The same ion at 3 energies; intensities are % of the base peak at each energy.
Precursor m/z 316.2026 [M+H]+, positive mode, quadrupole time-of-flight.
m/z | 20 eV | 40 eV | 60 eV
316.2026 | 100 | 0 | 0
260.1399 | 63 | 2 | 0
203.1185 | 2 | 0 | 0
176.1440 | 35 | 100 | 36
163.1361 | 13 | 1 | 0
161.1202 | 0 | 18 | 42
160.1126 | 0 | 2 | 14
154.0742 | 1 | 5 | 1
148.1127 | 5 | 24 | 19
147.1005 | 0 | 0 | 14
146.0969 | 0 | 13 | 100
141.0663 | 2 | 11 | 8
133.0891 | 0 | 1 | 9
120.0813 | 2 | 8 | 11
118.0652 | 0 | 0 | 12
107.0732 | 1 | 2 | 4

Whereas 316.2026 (C18H26N3O2+) is the most intense fragment under gentle conditions, 146.0969 (C10H12N+) prevails under harsh ones.
FRAGMENTS	260.1399 C14H18N3O2+; 176.1440 C12H18N+; 163.1361 C11H17N+; 161.1202 C11H15N+; 160.1126 C11H14N+; 148.1127 C10H14N+; 146.0969 C10H12N+; 141.0663 C6H9N2O2+
FORMULA	C18H25N3O2
SMILES	CN(Cc1cc(=O)n(C)c(=O)n1C)c1ccc(C(C)(C)C)cc1
